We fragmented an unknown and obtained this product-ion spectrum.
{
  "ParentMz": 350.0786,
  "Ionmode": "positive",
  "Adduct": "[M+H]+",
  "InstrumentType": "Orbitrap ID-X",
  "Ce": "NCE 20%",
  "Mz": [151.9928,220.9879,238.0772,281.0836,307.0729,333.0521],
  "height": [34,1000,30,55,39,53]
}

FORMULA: C13H14F3N3O3S
SMILES: NC(=O)NC1CCN(C(=O)c2ccccc2[S+]([O-])C(F)(F)F)C1
